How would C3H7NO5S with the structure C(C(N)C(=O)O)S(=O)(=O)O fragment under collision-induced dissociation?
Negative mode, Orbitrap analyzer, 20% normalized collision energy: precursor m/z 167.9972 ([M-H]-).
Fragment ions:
167.9974, 100 | 80.9653, 31 | 150.9709, 30 | 71.0139, 14 | 86.0248, 10
